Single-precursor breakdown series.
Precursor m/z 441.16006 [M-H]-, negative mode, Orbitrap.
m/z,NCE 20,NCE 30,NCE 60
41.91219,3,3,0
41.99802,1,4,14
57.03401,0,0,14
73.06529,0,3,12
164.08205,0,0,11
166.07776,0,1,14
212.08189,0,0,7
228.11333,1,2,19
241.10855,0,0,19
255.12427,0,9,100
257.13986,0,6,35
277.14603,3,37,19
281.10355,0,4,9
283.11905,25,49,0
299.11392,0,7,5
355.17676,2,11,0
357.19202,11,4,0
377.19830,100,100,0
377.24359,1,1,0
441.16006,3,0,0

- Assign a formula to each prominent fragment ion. 377.19830 C19H26FN4O3-, 357.19202 C19H25N4O3-, 355.17676 C19H23N4O3-, 283.11905 C15H15N4O2-, 228.11333 C13H14N3O-, 166.07776 C8H9FN3-, 73.06529 C4H9O-, 57.03401 C3H5O-
- Determine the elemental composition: C19H27FN4O5S
- SMILES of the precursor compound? CN1c2cc(F)c(NC(=O)C3CCCN(C(=O)OC(C)(C)C)C3)cc2N(C)S1(=O)=O
